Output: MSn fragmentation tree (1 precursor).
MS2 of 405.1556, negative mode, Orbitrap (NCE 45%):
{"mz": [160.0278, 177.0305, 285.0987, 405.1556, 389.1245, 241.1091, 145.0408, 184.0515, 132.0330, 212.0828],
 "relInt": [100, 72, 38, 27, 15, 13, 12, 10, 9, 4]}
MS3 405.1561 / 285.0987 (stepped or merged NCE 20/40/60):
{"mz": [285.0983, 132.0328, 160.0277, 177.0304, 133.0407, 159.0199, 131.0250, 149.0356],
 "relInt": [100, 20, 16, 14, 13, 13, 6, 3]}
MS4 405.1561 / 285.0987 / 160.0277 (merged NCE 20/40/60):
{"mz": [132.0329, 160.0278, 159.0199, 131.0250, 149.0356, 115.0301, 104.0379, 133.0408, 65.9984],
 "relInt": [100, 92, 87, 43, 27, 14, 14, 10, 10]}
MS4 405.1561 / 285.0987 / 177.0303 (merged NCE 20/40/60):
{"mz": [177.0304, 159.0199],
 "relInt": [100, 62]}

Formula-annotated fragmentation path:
C22H21N4O4-, minus C8H8O gives C14H13N4O3-, minus C6H9N2O gives C8H4N2O2-
- Which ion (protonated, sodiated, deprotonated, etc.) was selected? [M-H]-
- Which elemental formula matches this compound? C22H22N4O4
- Give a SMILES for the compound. C1CN(C(=O)c2ccccc2)CC(C)N1C(=O)C(=O)c1c[nH]c2nccc(OC)c12
